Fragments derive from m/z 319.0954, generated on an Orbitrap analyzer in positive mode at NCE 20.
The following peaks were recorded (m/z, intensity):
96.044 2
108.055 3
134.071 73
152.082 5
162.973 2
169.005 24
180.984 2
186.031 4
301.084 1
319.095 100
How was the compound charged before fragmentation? [M+H]+. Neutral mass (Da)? 318.0884. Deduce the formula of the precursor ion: C15H16ClN4O2+. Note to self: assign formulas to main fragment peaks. 186.031 C8H9ClNO2+; 169.005 C8H6ClO2+; 134.071 C7H8N3+. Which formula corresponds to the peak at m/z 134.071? C7H8N3+. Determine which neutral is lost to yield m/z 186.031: C7H7N3. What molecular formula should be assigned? C15H15ClN4O2. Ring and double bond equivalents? 10. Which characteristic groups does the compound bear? amide, methoxy, benzene ring, aryl chloride. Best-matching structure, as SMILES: COc1ccc(Cl)cc1C(=O)NC1CN(c2cnccn2)C1.
